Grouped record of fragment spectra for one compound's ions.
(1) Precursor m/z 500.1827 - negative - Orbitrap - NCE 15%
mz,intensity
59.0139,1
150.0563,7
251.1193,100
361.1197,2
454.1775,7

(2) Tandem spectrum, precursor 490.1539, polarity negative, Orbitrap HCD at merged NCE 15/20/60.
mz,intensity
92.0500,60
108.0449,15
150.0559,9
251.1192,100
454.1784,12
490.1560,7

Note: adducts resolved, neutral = 455.1845 from 500.1827 as [M+HCOO]-, 455.1845 from 490.1539 as [M+Cl]-.
1. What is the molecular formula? C27H25N3O4
2. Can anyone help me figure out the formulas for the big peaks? from the [M+Cl]- precursor, 454.1784 C27H24N3O4-; 251.1192 C16H15N2O-; 150.0559 C8H8NO2-; 108.0449 C6H6NO-; 92.0500 C6H6N-
3. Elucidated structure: CC(=O)N1CC(C(=O)N2c3ccccc3CCC2C(=O)Nc2ccccc2)Oc2ccccc21
